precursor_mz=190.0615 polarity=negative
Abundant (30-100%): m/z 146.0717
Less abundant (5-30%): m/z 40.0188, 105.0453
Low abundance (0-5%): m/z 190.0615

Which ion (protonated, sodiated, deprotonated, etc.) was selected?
[M-H]-
What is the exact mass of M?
191.0695
What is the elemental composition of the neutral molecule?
C9H9N3O2
Compound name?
3-(1-methyl-1H-pyrrol-2-yl)-1H-pyrazole-5-carboxylic acid
What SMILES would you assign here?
Cn1cccc1-c1cc(C(=O)O)[nH]n1
Instrument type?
Orbitrap ID-X
Energy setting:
NCE 20%
